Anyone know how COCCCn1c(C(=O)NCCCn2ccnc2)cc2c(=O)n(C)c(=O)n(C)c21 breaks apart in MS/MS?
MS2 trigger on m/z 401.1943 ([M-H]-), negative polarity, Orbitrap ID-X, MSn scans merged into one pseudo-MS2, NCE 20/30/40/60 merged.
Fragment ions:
m/z Height
67.030 11
134.036 19
163.038 73
178.062 71
261.099 8
329.105 14
329.137 100
369.168 12
